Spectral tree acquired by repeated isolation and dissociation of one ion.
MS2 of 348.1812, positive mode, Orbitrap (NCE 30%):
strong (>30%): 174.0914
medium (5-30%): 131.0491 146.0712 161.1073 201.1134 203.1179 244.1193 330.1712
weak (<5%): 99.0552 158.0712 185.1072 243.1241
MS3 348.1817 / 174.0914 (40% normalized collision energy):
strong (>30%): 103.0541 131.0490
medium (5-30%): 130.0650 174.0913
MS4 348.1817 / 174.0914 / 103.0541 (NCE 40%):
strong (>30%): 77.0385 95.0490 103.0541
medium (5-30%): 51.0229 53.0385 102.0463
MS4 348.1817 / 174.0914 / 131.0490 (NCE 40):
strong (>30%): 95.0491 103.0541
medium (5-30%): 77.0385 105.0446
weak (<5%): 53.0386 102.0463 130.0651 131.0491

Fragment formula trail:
C20H22N5O+, minus C9H10N4 gives C11H12NO+, minus C3H5NO gives C8H7+
C20H22N5O+, minus C9H10N4 gives C11H12NO+, minus C2H5N gives C9H7O+
Adduct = [M+H]+
Formula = C20H21N5O
Smiles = O=C1CC(c2ccccc2)N(Cc2ncnn2-c2ccccc2)CCN1
